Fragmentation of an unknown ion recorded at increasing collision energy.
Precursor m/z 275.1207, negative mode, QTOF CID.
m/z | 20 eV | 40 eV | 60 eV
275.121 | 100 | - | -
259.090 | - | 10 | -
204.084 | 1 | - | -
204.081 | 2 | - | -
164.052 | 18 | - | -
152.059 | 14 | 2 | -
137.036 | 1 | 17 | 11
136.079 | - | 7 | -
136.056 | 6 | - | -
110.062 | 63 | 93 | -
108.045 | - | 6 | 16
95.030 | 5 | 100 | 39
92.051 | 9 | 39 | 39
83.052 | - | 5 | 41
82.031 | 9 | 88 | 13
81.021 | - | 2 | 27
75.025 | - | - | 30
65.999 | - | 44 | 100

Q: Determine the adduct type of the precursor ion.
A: [M-H]-
Q: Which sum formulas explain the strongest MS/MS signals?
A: 164.052 C9H7FNO-; 152.059 C7H8N2O2-; 137.036 C6H5N2O2-; 110.062 C6H8NO-; 108.045 C6H6NO-; 95.030 C6H4F-; 92.051 C6H6N-; 81.021 C4H3NO-
Q: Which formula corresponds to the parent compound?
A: C15H17FN2O2
Q: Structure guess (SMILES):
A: CCc1noc(C)c1C(=O)NC(C)c1cccc(F)c1
